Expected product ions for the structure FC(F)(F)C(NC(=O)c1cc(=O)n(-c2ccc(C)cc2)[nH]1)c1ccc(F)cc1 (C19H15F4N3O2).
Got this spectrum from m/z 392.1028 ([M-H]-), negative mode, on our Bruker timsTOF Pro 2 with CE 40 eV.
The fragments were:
peak_mz <- c(131.062, 155.062, 171.037, 171.057, 173.071, 198.018, 199.032, 211.052, 217.045, 219.039, 276.095, 304.090, 308.100, 324.096, 332.087, 352.091)
abundance <- c(194, 675, 278, 491, 127, 412, 1000, 205, 213, 921, 487, 259, 118, 768, 681, 517)
label <- c("C8H7N2-", "C10H7N2-", NA, NA, "C10H9N2O-", NA, NA, "C12H7N2O2-", NA, NA, "C17H11FN3-", NA, "C18H12F2N3-", "C18H12F2N3O-", "C19H11FN3O2-", "C19H12F2N3O2-")
CCS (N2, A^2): 192.6
